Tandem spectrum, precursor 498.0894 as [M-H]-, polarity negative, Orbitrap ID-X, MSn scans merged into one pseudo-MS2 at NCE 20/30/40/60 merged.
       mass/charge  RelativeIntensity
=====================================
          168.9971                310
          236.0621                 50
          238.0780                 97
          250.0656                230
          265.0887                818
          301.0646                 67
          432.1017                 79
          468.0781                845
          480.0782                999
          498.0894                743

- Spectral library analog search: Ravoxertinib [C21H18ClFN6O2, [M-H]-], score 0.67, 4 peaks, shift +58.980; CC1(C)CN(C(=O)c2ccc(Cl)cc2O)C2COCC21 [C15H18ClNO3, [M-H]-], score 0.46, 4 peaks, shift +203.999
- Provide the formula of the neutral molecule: C24H20Cl2FN5O2
- Which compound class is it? Carboxylic acids and derivatives / Carboxylic acid derivatives
- What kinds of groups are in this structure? amide, alcohol, aniline nitrogen, benzene ring, pyrimidine, aryl fluoride, aryl chloride
- Structure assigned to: VX-11e
- Output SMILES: c1[nH]c(C(=O)NC(CO)c2cccc(Cl)c2)cc1-c1nc(Nc2ccc(F)cc2Cl)ncc1C
